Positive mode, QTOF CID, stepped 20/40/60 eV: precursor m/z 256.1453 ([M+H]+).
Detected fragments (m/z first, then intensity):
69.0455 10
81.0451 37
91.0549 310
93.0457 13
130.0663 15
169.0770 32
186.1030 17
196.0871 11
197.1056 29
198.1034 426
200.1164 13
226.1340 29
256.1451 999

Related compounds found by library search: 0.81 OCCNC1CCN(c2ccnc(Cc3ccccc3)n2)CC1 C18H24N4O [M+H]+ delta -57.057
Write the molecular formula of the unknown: C15H17N3O
Note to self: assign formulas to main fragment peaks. 198.1034 C12H12N3+, 169.0770 C11H9N2+, 91.0549 C7H7+, 81.0451 C4H5N2+
Groups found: alcohol; benzene ring; pyrimidine
Connectivity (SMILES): OCC1CN(c2ccnc(Cc3ccccc3)n2)C1
